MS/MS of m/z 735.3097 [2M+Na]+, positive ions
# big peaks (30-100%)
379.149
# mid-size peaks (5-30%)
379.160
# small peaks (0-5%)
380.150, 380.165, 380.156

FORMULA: C17H20N6O3
INSTRUMENT: Bruker timsTOF Pro 2
COLLISION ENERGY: 40 eV
CCS: 270.3
